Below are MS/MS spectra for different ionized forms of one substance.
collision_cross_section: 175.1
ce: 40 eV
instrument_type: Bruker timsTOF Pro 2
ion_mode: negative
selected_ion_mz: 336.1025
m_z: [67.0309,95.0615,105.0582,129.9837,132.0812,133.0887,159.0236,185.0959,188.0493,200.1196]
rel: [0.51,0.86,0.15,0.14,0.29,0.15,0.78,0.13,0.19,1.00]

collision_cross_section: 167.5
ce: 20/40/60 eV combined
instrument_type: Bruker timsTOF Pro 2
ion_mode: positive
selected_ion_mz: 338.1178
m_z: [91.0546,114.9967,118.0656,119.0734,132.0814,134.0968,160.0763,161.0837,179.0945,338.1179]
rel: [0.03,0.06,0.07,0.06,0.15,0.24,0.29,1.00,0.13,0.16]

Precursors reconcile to 337.1098 from 336.1025 as [M-H]-, 337.1105 from 338.1178 as [M+H]+.
1. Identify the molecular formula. C15H19N3O4S
2. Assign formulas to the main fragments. from the [M+H]+ precursor, 179.0945 C10H13NO2+, 161.0837 C10H11NO+, 160.0763 C10H10NO+, 134.0968 C9H12N+, 132.0814 C9H10N+
3. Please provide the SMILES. C(=O)(O)CCc1cccc(N(C)S(=O)(=O)c2ccnn2CC)c1
4. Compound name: 3-[3-(N-methyl-1-ethyl-1H-pyrazole-5-sulfonamido)phenyl]propanoic acid
